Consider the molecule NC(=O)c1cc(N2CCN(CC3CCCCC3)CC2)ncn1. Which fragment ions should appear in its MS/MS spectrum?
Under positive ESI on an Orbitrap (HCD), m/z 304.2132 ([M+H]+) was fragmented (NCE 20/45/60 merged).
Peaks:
**s above 30% of base peak** 55.0540 165.0769 304.2130
**m 5-30%** 44.0493 93.0444 97.1009 122.0709 136.0867 140.1432 191.0925
**w below 5%** 69.0696 95.0601 119.0601 120.0554 148.0866 193.1084 208.1192
